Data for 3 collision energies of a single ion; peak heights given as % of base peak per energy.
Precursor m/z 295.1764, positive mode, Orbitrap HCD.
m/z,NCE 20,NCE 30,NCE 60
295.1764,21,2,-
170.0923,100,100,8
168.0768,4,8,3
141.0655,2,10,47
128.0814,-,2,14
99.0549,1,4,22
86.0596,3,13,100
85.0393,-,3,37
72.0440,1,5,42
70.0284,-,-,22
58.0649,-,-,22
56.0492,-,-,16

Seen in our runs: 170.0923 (C7H12N3O2+) tops the low-energy scan, 86.0596 (C4H8NO+) tops the high-energy scan.
- Ion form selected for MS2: [M+H]+
- Fragmentation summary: 170.0923 C7H12N3O2+; 141.0655 C6H9N2O2+; 128.0814 C5H10N3O+; 99.0549 C4H7N2O+; 86.0596 C4H8NO+; 85.0393 C3H5N2O+; 72.0440 C3H6NO+; 70.0284 C3H4NO+
- Suggest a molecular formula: C14H22N4O3
- Molecular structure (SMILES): Cc1nnc(C2CN(C(=O)NCC3CCCC3)CCO2)o1
